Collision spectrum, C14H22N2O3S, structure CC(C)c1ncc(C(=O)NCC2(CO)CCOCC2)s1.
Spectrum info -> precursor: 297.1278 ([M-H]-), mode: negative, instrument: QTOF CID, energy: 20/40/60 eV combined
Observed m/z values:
83.050/11%(C5H7O-) 113.061/100%(C6H9O2-) 170.082/30%(C8H12NO3-) 297.128/68%(C14H21N2O3S-)
Collision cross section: 185.6
